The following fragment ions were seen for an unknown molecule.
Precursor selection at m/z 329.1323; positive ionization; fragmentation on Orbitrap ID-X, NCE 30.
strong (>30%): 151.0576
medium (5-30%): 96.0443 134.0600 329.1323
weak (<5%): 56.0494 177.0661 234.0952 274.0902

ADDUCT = [M+H]+
PRECURSOR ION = C18H21N2O2S+
FRAGMENTS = 234.0952 C13H16NOS+, 177.0661 C9H9N2O2+, 151.0576 C9H11S+, 134.0600 C8H8NO+, 96.0443 C5H6NO+, 56.0494 C3H6N+
FORMULA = C18H20N2O2S
GROUPS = amide; pyridine; thiophene
SMILES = c1ccsc1C1(C(=O)N2CC(Oc3cccnc3)C2)CCCC1
